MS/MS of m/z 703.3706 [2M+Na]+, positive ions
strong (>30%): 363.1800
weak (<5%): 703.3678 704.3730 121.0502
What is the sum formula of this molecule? C19H24N4O2. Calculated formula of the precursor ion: C38H48N8NaO4+. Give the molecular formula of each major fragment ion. 363.1800 C19H24N4NaO2+. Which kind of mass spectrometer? Bruker timsTOF Pro 2. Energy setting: stepped 20/40/60 eV. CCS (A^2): 285.1.
